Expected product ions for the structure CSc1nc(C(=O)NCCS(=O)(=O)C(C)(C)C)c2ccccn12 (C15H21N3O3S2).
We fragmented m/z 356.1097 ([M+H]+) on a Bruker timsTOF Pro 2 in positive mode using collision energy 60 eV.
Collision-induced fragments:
Intense [> 30 %]: [117.0452, 163.0331, 191.0282]
Moderate [5–30 %]: [90.0341, 105.0445, 119.0607, 129.0453, 136.0221, 148.0094]
